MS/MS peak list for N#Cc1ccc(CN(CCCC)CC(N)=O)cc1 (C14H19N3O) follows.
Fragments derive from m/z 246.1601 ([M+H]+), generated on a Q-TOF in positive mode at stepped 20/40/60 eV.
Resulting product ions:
116.0499 (100) <C8H6N+>
201.1393 (51) <C13H17N2+>
89.0387 (38) <C7H5+>
159.0922 (14) <C10H11N2+>
246.1607 (11) <C14H20N3O+>
145.0766 (2) <C9H9N2+>
